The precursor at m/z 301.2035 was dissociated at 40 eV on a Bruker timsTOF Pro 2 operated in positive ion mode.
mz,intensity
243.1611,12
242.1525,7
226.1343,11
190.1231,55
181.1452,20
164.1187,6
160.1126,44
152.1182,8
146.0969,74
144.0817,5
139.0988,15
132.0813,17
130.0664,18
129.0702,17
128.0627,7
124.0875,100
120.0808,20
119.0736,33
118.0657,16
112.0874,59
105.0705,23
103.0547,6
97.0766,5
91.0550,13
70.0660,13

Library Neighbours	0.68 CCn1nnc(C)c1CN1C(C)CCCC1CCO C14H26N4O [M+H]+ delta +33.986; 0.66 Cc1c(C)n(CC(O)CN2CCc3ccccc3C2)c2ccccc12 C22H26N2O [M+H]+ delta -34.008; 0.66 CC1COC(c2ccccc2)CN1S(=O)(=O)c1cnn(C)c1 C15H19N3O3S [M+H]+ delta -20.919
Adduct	[M+H]+
Candidate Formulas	C14H25FN4O2 (+0.2 ppm), C11H26F2N4O3 (-3.6 ppm), C17H24N4O (+4.0 ppm); 11 CHNOPSFCl formulas within 10 ppm
Formula	C17H24N4O
Smiles	CC(C)c1nc(CN2CC(c3ccccc3)OCC2C)n[nH]1
